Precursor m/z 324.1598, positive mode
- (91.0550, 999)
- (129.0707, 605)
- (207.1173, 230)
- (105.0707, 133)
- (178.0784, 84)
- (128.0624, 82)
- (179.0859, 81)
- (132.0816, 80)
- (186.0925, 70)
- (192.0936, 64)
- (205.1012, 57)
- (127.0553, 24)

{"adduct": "[M+H]+", "candidate_formulas": "C20H21NO3 (+1.2 ppm), C14H27Cl2N3O (-1.8 ppm), C15H27F2NS2 (-8.6 ppm); 33 CHNOPSFCl formulas within 10 ppm", "formula": "C20H21NO3", "diagnostic_ions": "91.0550 = benzyl/tropylium", "smiles": "O=C(O)CCC(=O)N1CCc2ccccc2C1Cc1ccccc1", "instrument": "Bruker timsTOF Pro 2", "collision_energy": "40 eV", "ccs": "172.2"}
